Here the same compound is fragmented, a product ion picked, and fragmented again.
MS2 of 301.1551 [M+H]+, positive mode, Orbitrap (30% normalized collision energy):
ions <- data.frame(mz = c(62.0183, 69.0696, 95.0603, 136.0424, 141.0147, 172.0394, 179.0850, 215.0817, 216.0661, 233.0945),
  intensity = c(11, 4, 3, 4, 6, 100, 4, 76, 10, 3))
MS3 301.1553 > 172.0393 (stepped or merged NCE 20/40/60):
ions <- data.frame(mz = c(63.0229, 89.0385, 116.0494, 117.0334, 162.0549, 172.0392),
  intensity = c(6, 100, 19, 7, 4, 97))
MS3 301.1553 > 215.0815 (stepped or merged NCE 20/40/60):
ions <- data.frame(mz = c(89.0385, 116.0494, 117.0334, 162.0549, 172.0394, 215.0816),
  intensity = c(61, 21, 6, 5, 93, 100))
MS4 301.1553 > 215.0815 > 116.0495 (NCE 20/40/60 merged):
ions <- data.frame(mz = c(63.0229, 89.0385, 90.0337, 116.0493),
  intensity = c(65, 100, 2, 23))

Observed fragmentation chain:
C17H21N2O3+ -(C7H15NO)-> C10H6NO2+
C17H21N2O3+ -(C5H10O)-> C12H11N2O2+ -(C4H5NO2)-> C8H6N+
1. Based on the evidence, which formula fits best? C17H20N2O3
2. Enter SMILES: CCC1(C)COCCN1C(=O)c1ccc(-c2cnco2)cc1
